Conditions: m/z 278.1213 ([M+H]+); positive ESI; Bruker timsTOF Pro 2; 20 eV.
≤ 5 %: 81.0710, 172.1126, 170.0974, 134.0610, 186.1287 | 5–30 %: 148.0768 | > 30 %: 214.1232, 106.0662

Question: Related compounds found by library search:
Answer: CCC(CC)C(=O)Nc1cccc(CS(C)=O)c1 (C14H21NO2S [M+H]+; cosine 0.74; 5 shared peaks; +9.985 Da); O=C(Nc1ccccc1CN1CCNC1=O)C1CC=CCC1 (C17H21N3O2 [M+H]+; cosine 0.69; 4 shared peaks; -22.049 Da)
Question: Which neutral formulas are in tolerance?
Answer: C15H19NO2S (+1.3 ppm), C12H20FNO3S (-2.8 ppm), C10H14F3N5O (-3.7 ppm), C12H21Cl2N3 (+10.0 ppm); 19 CHNOPSFCl formulas within 10 ppm
Question: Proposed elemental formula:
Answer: C15H19NO2S
Question: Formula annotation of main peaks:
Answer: 214.1232 C14H16NO+; 172.1126 C12H14N+; 148.0768 C9H10NO+; 106.0662 C7H8N+; 81.0710 C6H9+
Question: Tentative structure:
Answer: CS(=O)Cc1ccccc1NC(=O)CC1C=CCC1
